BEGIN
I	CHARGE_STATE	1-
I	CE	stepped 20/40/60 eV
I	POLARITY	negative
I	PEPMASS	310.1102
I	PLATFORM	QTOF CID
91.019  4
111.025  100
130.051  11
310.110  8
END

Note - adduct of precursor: [M-H]-. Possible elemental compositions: C15H18FNO5 (+1.8 ppm), C11H17N7O2S (+3.3 ppm), C10H18F5NO4 (+6.0 ppm), C8H15F2N7O4 (+6.8 ppm); 39 CHNOPSFCl formulas within 10 ppm. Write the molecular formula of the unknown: C15H18FNO5. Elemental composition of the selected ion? C15H17FNO5-. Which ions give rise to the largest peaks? 130.051 C5H8NO3-, 111.025 C6H4FO-, 91.019 C6H3O-. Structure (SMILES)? O=C(O)C1COCCN1C(=O)CCCOc1ccccc1F.
